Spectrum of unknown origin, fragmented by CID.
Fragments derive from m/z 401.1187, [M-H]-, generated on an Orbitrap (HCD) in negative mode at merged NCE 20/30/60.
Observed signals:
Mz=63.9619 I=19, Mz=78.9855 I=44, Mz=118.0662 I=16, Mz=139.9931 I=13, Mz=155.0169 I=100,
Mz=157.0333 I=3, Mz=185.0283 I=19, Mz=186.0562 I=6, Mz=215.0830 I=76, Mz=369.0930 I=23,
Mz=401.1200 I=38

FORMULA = C20H22N2O5S
SMILES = c1(OC)ccc(S(C)(=O)=O)cc1C(=O)NC1CCN(Cc2ccccc2)C1=O
